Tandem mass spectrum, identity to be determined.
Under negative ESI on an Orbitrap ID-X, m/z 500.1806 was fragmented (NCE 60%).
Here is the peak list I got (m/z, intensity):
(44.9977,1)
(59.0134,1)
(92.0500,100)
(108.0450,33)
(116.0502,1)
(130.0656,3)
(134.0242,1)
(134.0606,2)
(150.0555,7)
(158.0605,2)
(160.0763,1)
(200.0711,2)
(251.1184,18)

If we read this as [M+HCOO]-, the neutral should be 500.1806 - 44.9982 = 455.1824 Da.
A 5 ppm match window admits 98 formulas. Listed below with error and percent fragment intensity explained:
C20H30N3O7P +0.6 ppm, 100%
C23H21N9O2 +1.3 ppm, 100%
C27H25N3O4 -4.6 ppm, 100%
Tie-break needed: C27H25N3O4 = C23H21N9O2 on fragment coverage. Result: C27H25N3O4 (-4.6 ppm, RDBE 17).
Annotated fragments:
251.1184 C16H15N2O-, loss of C12H11NO5
150.0555 C8H8NO2-, loss of C20H18N2O4
108.0450 C6H6NO-, loss of C22H20N2O5
92.0500 C6H6N-, loss of C22H20N2O6
Which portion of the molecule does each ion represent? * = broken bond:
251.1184 *N1c2ccccc2CCC1C(=O)Nc1ccccc1
150.0555 *Oc1ccccc1N(*)C(C)=O
92.0500 *Nc1ccccc1
Correct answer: c1(NC(=O)C2CCc3ccccc3N2C(=O)C2CN(C(C)=O)c3ccccc3O2)ccccc1 with formula C27H25N3O4
